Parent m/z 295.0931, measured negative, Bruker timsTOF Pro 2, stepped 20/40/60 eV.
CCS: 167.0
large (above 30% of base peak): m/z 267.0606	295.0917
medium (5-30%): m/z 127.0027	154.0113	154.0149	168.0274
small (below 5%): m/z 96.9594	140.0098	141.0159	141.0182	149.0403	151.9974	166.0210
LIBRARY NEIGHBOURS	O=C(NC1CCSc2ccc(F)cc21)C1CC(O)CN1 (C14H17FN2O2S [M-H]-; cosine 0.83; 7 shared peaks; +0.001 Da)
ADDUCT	[M-H]-
NEUTRAL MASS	296.0995
FORMULA	C14H17FN2O2S
FRAGMENTS	267.0606 C12H12FN2O2S-; 168.0274 C8H7FNS-; 127.0027 C6H4FS-
SMILES	O=C(NC1CCSc2c(F)cccc21)C1CC(O)CN1
